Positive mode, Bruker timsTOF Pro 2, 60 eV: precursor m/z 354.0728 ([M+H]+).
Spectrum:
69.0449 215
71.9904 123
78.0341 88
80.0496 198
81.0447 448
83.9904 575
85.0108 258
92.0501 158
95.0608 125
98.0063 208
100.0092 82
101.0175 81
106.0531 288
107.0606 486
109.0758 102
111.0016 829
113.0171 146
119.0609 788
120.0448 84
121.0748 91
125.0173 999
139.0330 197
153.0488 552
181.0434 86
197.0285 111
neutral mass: 353.0646
precursor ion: C15H14F2N3O3S+
fragments: 125.0173 C5H5N2S+; 111.0016 C4H3N2S+; 107.0606 C6H7N2+; 83.9904 C3H2NS+; 81.0447 C4H5N2+
formula: C15H13F2N3O3S
rdbe: 10
groups: amide, thioether, benzene ring, imidazole
name: 2-[(1-cyclopropyl-1H-imidazol-2-yl)sulfanyl]-N-(2,2-difluoro-1,3-dioxaindan-5-yl)acetamide
smiles: O=C(CSc1nccn1C1CC1)Nc1ccc2c(c1)OC(F)(F)O2
